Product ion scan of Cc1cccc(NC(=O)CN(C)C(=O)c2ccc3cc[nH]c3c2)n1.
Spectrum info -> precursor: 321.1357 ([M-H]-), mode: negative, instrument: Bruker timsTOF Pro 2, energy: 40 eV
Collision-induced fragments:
big peaks: m/z 107.0617 [C6H7N2-],178.0990 [C9H12N3O-],185.0723 [C11H9N2O-]
mid-size peaks: m/z 143.0378,198.0443 [C11H6N2O2-],213.0670 [C12H9N2O2-]
small peaks: m/z 115.0429 [C8H5N-],116.0507 [C8H6N-],169.0408 [C10H5N2O-],170.0483 [C10H6N2O-],183.0566 [C11H7N2O-],184.0645 [C11H8N2O-],197.0359 [C11H5N2O2-]
